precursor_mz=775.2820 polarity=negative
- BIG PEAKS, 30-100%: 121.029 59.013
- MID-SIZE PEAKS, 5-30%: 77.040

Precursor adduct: [M+HCOO]-. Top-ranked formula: C37H46O15. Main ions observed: 121.029 C7H5O2-; 77.040 C6H5-; 59.013 C2H3O2-. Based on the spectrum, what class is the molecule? Organic acids and derivatives / Carboxylic acids and derivatives. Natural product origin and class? Terpenoids / Diterpenoids. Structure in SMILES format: C(C)(=O)OC1C(=C)C(OC(C)=O)C(OC(=O)c2ccccc2)C(OC(C)=O)C(C)(C)C2OC(O)(C(C)C2=O)C2(OC(C)=O)CC(C)C(OC(C)=O)C12. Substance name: Kansuinin A. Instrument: Orbitrap ID-X, MSn scans merged into one pseudo-MS2. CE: stepped or merged NCE 15/20/40/60.
